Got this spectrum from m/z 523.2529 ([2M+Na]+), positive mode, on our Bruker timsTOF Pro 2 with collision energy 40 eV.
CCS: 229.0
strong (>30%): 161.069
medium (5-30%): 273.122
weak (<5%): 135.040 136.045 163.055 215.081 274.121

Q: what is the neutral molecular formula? C13H18N2O3. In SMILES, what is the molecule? Cc1ccc(C(=O)NC(C)(C(=O)O)C2CC2)n1C.
